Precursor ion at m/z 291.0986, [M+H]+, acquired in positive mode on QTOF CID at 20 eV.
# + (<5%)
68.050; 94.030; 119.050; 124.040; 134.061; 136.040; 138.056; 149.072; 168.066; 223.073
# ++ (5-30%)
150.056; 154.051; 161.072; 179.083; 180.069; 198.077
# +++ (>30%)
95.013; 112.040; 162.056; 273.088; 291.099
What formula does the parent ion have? C14H15N2O5+
Interpreted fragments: 273.088 C14H13N2O4+, 162.056 C9H8NO2+, 112.040 C5H6NO2+
Which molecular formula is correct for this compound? C14H14N2O5
Anyone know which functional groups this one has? amide; furan
Which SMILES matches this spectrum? O=C(NC1COCC1NC(=O)c1ccco1)c1ccco1
